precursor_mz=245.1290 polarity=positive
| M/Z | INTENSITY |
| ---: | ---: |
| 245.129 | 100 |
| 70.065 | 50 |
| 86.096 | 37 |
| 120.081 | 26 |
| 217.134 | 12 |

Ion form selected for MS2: [M+H]+
Top-ranked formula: C14H16N2O2
Precursor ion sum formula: C14H17N2O2+
Fragment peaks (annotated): 217.134 C13H17N2O+; 120.081 C8H10N+; 70.065 C4H8N+
Detected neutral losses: CO (carbon monoxide) to 217.134
Pathway, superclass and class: Amino acids and Peptides > Small peptides > Dipeptides
Any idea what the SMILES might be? O=C1NC(Cc2ccccc2)C(=O)N2CCCC12
Literature-reported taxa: Streptomyces xiamenensis, Vibrio anguillarum, Aspergillus fumigatus, Streptomyces puniceus and 11 more
Which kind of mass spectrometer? Orbitrap ID-X
CE: NCE 20%
